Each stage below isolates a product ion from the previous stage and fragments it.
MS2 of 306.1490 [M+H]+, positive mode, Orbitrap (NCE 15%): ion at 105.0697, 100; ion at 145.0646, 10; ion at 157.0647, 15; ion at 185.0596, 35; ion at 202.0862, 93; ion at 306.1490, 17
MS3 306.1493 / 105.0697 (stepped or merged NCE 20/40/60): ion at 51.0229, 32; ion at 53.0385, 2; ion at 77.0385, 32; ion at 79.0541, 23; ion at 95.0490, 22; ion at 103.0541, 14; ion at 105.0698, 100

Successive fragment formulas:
C20H20NO2+, minus C12H11NO2 gives C8H9+
Molecular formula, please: C20H19NO2. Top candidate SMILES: CC(NC(=O)COc1cccc2ccccc12)c1ccccc1.
